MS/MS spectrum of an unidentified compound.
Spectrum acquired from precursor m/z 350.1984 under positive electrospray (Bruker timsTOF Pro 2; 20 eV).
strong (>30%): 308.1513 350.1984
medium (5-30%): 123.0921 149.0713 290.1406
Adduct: [M+H]+
Neutral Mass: 349.1903
Precursor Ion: C20H24N5O+
Formula: C20H23N5O
Rdbe: 12
Name: 6-(dimethylamino)-N-[3-phenyl-1-(propan-2-yl)-1H-pyrazol-5-yl]pyridine-3-carboxamide
Smiles: CC(C)n1nc(-c2ccccc2)cc1NC(=O)c1ccc(N(C)C)nc1
